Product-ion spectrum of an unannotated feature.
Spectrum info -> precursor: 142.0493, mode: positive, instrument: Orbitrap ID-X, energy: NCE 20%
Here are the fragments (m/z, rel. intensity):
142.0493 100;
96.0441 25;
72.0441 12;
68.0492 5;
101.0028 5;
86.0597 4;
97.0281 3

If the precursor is [M+H]+, then M = 142.0493 - 1.0073 = 141.0420 Da.
Got 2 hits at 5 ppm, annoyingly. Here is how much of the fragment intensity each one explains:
C4H9F2NS -2.5 ppm, 0%
C6H7NO3 -4.0 ppm, 91%
The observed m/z 96.0441 matches C5H6NO+, which is contained in C6H7NO3 and absent from C4H9F2NS.
Best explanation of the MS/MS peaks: C6H7NO3 (-4.0 ppm, RDBE 4).
Fragment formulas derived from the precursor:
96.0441 C5H6NO+, loss of formic acid (or H2O + CO) (CH2O2)
68.0492 C4H6N+, loss of C2H2O3
Matched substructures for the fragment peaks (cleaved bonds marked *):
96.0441 *CCc1cnco1
On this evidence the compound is 3-(1,3-oxazol-5-yl)propanoic acid (C6H7NO3), SMILES O=C(O)CCc1cnco1.
